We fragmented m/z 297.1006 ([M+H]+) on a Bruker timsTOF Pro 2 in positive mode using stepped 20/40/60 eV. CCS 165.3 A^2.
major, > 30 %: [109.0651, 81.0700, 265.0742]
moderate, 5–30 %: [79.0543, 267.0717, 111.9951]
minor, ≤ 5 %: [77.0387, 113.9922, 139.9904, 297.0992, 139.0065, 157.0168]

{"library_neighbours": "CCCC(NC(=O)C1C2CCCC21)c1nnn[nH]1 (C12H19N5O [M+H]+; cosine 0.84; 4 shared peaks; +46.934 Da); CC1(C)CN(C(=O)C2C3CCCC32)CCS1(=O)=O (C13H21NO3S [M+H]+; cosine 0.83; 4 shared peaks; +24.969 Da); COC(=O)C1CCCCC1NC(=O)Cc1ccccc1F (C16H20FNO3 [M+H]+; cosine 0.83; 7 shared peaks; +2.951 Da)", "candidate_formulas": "C10H18FN2O5P (-1.4 ppm), C14H17ClN2O3 (+1.9 ppm), C12H21FO3S2 (+5.8 ppm), C8H17F4N2O3P (+6.9 ppm), C15H12N4O3 (+8.0 ppm); 41 CHNOPSFCl formulas within 10 ppm", "formula": "C14H17ClN2O3", "smiles": "O(C)C(=O)C1CCCCC1NC(=O)c1ccc(Cl)cn1"}
